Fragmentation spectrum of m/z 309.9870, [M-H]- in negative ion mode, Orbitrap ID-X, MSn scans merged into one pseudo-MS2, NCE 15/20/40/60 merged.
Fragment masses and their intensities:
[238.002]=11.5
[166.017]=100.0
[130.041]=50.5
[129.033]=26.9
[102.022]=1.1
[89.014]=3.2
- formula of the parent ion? C11H5ClN3O6-
- Determine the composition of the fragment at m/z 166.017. C7H5ClN3-
- Which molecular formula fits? C11H6ClN3O6
- Proposed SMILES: N#Cc1cc(NC(=O)C(=O)O)c(Cl)c(NC(=O)C(=O)O)c1
- Which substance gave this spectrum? Lodoxamide
